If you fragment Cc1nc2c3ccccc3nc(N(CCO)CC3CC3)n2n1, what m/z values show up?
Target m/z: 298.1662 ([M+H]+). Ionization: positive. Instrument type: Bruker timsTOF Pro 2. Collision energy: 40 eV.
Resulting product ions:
144.056 4
170.072 3
183.067 4 C10H7N4+
185.084 6 C10H9N4+
199.097 7
200.094 11 C10H10N5+
201.078 100
212.093 4 C11H10N5+
213.078 4 C11H9N4O+
226.110 32 C12H12N5+
244.120 8 C12H14N5O+
255.125 4 C14H15N4O+
256.121 2 C13H14N5O+
Ion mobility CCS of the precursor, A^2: 168.6
